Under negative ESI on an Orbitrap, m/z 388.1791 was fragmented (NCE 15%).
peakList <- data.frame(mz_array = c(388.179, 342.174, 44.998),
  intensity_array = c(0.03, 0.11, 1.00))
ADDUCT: [M+HCOO]-
NEUTRAL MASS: 343.1808
FORMULA: C18H22FN5O
RDBE: 10
SMILES: Cc1ccc(N2CCCC(NC(=O)NCc3cccc(F)c3)C2)nn1
